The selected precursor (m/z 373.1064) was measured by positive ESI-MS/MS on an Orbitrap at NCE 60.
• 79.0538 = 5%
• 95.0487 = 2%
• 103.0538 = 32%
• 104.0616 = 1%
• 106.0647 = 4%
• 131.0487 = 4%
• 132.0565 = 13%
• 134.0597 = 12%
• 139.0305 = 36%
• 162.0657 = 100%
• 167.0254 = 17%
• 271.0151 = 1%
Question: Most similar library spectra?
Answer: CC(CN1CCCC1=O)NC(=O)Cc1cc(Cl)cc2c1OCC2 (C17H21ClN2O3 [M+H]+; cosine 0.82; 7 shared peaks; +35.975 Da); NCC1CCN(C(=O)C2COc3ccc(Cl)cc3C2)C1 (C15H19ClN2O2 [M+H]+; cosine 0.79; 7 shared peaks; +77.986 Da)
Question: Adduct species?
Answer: [M+H]+
Question: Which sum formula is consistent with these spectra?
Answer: C18H17ClN4O3
Question: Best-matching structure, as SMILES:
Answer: Cc1nc2cc[nH]n2c(=O)c1CC(=O)NC1CCOc2c(Cl)cccc21
